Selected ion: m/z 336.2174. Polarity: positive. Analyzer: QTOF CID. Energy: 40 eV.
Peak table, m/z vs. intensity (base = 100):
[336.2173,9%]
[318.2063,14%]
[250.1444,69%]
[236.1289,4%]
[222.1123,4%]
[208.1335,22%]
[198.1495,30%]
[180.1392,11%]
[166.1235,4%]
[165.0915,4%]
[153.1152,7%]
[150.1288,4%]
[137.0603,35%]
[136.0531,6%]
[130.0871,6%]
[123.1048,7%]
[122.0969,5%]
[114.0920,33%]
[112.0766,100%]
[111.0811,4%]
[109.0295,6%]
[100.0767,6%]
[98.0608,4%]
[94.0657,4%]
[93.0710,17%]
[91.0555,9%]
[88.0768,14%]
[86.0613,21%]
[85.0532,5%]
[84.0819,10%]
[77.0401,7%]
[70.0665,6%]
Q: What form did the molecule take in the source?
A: [M+H]+
Q: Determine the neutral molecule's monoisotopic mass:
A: 335.2097
Q: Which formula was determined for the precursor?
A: C19H30NO4+
Q: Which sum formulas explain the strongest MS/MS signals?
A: 250.1444 C14H20NO3+; 208.1335 C12H18NO2+; 198.1495 C11H20NO2+; 137.0603 C8H9O2+; 114.0920 C6H12NO+; 112.0766 C6H10NO+; 93.0710 C7H9+; 86.0613 C4H8NO+
Q: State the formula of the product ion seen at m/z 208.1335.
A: C12H18NO2+
Q: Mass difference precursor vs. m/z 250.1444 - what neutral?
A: C5H10O
Q: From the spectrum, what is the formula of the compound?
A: C19H29NO4
Q: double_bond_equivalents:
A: 6
Q: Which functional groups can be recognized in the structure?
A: alcohol, tertiary amine, benzene ring, morpholine
Q: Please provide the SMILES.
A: CCOc1ccccc1OCCN1CCOCC1C1CCCC1O
Q: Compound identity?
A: 2-{4-[2-(2-ethoxyphenoxy)ethyl]morpholin-3-yl}cyclopentan-1-ol
